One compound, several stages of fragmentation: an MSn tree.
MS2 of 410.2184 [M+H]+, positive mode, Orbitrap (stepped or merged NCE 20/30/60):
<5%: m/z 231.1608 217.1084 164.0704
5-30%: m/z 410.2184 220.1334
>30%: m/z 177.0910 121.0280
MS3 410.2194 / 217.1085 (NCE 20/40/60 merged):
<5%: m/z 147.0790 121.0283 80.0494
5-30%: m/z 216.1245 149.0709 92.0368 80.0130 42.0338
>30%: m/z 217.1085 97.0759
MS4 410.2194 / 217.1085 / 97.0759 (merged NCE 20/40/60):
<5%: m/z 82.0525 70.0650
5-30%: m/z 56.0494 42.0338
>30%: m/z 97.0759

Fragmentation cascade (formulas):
C22H28N5O3+, minus C11H15NO2 gives C11H13N4O+, minus C6H4N2O gives C5H9N2+
1. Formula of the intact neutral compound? C22H27N5O3
2. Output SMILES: CCCCOc1ccc(C(=O)NCCn2nc(-n3nc(C)cc3C)ccc2=O)cc1
